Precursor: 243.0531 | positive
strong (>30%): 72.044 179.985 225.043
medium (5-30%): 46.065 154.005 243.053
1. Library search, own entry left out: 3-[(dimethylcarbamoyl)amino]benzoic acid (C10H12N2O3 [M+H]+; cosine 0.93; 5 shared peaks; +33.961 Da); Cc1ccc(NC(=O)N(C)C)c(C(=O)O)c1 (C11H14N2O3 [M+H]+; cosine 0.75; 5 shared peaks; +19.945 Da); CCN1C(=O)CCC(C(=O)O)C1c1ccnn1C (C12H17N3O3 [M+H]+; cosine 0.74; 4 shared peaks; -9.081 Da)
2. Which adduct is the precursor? [M+H]+
3. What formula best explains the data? C10H11ClN2O3
4. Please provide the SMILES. CN(C)C(=O)Nc1ccc(Cl)c(C(=O)O)c1
5. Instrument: Orbitrap ID-X
6. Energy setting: 20% (normalized)
